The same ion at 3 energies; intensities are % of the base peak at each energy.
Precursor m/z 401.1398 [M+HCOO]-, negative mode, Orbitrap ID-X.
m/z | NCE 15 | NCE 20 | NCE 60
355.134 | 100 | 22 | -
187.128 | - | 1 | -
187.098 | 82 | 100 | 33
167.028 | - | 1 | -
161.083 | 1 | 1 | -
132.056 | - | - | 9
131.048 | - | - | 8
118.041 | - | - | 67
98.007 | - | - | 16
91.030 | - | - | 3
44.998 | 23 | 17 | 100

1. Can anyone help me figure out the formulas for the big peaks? 355.134 C17H19N6OS-; 118.041 C6H4N3-; 98.007 C4H4NS-
2. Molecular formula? C17H20N6OS
3. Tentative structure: C1CN(c2ccc(C#N)cn2)CCN1C(=O)NC(C)c1nc(C)cs1
